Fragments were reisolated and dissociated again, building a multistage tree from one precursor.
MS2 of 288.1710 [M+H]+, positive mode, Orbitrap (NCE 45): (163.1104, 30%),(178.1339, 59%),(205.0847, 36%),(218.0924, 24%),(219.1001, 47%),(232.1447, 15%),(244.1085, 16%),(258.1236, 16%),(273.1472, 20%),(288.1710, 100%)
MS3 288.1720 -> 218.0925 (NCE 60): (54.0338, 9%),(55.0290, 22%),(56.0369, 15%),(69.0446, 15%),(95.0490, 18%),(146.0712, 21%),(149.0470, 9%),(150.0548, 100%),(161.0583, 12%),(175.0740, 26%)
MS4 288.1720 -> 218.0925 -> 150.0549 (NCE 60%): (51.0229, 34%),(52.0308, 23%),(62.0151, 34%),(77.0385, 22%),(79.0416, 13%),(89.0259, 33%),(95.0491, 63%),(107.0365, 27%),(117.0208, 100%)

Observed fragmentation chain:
C16H22N3O2+ -(C5H10)-> C11H12N3O2+
Question: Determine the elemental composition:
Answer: C16H21N3O2
Question: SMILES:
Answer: COc1ccc(-c2nnc3n2CCCCCC3)c(OC)c1
